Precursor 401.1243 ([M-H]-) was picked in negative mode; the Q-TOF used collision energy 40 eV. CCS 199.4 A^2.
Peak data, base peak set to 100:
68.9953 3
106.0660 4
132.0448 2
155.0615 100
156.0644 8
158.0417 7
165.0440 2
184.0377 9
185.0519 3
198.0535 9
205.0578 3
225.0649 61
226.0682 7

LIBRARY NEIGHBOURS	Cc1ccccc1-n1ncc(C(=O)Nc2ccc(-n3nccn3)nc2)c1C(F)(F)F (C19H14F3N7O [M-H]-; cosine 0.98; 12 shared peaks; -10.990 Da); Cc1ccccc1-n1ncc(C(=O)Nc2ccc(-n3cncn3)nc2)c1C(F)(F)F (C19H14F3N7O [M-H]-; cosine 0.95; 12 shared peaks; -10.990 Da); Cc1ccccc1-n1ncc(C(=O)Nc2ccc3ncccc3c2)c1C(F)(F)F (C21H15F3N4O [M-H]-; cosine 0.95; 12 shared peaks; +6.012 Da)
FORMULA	C20H17F3N4O2
FRAGMENTS	225.0649 C11H8F3N2-, 185.0519 C11H6FN2-, 155.0615 C10H7N2-, 106.0660 C7H8N-
SMILES	Cc1ccccc1-n1ncc(C(=O)Nc2ccc(CC(N)=O)cc2)c1C(F)(F)F
